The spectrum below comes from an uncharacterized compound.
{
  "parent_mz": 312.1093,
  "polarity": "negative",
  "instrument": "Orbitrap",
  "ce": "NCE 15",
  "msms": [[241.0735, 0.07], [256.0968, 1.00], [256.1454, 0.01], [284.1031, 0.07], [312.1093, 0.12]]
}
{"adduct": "[M-H]-", "formula": "C15H15N5O3", "smiles": "CC(C)c1ccc2c(c1)c(O)c(C(=O)c1nn[nH]n1)c(=O)n2C"}
